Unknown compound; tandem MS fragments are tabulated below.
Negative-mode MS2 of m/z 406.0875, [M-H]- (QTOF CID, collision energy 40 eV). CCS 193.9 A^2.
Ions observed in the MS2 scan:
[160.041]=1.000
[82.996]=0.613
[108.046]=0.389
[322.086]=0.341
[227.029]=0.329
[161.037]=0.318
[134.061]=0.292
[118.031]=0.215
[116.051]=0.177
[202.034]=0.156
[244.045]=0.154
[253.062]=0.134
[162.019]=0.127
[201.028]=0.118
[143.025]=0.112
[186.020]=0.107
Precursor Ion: C21H16N3O4S-
Formula: C21H17N3O4S
Groups: amide; benzene ring; thiophene
Smiles: NC(=O)C1CN(C(=O)c2cccc(NC(=O)c3cccs3)c2)c2ccccc2O1
